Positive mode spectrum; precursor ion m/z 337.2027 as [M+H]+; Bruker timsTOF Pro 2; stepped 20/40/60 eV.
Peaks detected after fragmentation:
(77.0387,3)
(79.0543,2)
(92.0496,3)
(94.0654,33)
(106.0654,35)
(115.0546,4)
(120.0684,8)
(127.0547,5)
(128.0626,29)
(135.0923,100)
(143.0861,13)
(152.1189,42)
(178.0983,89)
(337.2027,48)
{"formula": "C20H24N4O", "smiles": "C12Cc3ccccc3C1C2CNC(=O)NCc1cccc(N(C)C)n1"}
